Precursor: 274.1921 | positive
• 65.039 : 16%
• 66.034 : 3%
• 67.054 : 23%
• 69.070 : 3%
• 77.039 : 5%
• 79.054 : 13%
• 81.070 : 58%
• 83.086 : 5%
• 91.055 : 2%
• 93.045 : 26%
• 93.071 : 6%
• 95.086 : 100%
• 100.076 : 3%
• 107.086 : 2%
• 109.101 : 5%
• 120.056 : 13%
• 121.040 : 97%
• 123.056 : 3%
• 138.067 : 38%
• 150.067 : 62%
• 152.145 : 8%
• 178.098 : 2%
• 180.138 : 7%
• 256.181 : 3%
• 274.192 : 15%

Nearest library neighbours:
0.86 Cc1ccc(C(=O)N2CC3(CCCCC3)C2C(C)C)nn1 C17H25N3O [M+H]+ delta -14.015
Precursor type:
[M+H]+
Mass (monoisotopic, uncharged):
273.1841
Which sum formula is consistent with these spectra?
C16H23N3O
Main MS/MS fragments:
150.067 C7H8N3O+; 138.067 C6H8N3O+; 121.040 C6H5N2O+; 95.086 C7H11+; 93.045 C5H5N2+; 81.070 C6H9+; 67.054 C5H7+; 65.039 C5H5+
How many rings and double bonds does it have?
7
What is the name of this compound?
2-(6-methylpyridazine-3-carbonyl)-2-azaspiro[5.5]undecane
Inferred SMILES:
C1CCC2(CC1)CCCN(C(=O)c1ccc(C)nn1)C2
Instrument:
Bruker timsTOF Pro 2
CE:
40 eV
CCS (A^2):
166.9
